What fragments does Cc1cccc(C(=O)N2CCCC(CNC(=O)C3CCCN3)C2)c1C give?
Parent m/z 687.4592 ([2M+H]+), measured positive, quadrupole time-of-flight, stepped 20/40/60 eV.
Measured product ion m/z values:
344.2345[1000]; 247.1806[129]; 133.0654[96]
Ion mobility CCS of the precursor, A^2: 261.6
